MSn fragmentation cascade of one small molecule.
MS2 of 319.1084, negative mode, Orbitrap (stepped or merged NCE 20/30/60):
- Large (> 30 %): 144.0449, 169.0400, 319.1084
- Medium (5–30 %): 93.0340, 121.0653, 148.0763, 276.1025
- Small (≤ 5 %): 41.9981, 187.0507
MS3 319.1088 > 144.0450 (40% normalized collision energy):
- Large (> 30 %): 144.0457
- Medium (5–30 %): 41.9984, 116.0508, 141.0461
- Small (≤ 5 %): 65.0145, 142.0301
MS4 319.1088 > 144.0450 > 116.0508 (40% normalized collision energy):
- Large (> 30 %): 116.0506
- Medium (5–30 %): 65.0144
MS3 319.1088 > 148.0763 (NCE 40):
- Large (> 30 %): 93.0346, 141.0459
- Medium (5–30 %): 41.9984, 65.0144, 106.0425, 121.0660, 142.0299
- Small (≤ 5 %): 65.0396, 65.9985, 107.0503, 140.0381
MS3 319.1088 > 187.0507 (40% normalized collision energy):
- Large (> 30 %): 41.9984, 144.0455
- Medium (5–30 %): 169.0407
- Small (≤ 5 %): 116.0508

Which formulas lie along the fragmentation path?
C19H15N2O3- -(C10H9NO2)-> C9H6NO- -(CO)-> C8H6N-
C19H15N2O3- -(C10H5NO2)-> C9H10NO-
C19H15N2O3- -(C9H8O)-> C10H7N2O2-
ADDUCT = [M-H]-
FORMULA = C19H16N2O3
SMILES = CC1Oc2ccccc2C1NC(=O)c1c[nH]c(=O)c2ccccc12
